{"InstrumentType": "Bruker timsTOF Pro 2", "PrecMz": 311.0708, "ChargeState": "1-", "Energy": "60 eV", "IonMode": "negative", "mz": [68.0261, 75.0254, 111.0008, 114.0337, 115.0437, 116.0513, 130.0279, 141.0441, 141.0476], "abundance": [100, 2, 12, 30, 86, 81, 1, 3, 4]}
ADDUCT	[M-H]-
FORMULA	C16H13ClN4O
SMILES	O=C(NCc1ccc(Cl)cc1)c1cccc(-n2ccnn2)c1
